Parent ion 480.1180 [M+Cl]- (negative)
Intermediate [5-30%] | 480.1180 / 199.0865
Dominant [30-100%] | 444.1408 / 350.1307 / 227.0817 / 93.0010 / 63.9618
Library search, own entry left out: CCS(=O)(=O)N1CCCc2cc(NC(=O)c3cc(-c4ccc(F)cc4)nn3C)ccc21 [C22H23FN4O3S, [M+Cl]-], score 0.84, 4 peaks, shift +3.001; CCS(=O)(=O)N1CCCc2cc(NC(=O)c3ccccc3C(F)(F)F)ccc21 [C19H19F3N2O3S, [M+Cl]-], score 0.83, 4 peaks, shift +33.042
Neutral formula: C22H24FN3O4S
Structure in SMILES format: CCS(=O)(=O)N1CCCc2cc(NC(=O)C3CC(=O)N(c4ccc(F)cc4)C3)ccc21
Instrument: Orbitrap ID-X
Energy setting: merged NCE 15/20/60
